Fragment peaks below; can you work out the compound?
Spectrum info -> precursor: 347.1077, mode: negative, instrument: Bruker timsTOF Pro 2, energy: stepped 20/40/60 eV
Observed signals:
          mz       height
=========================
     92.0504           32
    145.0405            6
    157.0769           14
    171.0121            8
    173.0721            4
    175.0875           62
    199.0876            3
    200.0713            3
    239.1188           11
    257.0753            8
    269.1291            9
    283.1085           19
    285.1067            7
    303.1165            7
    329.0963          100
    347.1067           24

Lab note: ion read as [M-H]-, so M = 347.1077 + 1.0073 = 348.1150 Da.
Of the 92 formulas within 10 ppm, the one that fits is C17H20N2O4S (+1.7 ppm, RDBE 9).
With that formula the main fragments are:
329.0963 C17H17N2O3S-, loss of water (H2O)
283.1085 C16H15N2O3-, loss of CH4OS
269.1291 C16H17N2O2-, loss of CH2O2S
239.1188 C15H15N2O-, loss of C2H4O3S
175.0875 C10H11N2O-, loss of C7H8O3S
157.0769 C10H9N2-, loss of C7H10O4S
92.0504 C6H6N-, loss of C11H13NO4S
Our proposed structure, c1ccc(NC(=O)CC2(C(=O)O)CCSC2)c(C(=O)NC2CC2)c1, matches the formula C17H20N2O4S.
